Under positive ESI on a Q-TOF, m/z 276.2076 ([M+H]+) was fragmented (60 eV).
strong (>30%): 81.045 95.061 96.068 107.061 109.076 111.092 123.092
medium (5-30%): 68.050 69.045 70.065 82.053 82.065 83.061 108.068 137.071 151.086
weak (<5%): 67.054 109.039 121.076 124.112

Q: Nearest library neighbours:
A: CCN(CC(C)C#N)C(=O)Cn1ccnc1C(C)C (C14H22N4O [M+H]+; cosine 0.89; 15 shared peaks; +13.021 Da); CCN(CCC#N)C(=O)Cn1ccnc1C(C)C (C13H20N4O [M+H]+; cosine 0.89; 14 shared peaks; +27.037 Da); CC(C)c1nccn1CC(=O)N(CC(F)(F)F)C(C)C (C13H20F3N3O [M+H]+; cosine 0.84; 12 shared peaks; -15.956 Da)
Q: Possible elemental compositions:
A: C16H25N3O (+2.0 ppm), C15H30ClNO (-4.6 ppm), C9H22FN9 (+7.6 ppm); 5 CHNOPSFCl formulas within 10 ppm
Q: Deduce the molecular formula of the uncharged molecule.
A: C16H25N3O
Q: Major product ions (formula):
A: 111.092 C6H11N2+; 109.076 C6H9N2+; 96.068 C5H8N2+
Q: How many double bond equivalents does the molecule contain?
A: 6
Q: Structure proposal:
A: CC(C)c1nccn1CC(=O)N(C1CCCC1)C1CC1
